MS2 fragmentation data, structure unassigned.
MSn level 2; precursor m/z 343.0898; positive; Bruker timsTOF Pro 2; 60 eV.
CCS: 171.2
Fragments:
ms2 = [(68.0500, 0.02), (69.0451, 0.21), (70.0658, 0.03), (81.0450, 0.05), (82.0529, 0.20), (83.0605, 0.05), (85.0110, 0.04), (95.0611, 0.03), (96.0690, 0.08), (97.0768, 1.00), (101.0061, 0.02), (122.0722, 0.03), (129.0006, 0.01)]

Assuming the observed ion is [M+H]+, M is 343.0898 - 1.0073 = 342.0825 Da.
Of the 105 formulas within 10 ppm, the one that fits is C13H18N4O3S2 (+1.4 ppm, RDBE 7).
Key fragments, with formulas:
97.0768 C5H9N2+, loss of C8H10N2O3S2
96.0690 C5H8N2+, loss of C8H11N2O3S2
83.0605 C4H7N2+, loss of C9H12N2O3S2
82.0529 C4H6N2+, loss of C9H13N2O3S2
69.0451 C3H5N2+, loss of C10H14N2O3S2
Matched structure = 2-(1H-imidazol-2-yl)-4-[(3-methoxythiophen-2-yl)sulfonyl]-1-methylpiperazine, C13H18N4O3S2, c1csc(S(=O)(=O)N2CCN(C)C(c3ncc[nH]3)C2)c1OC
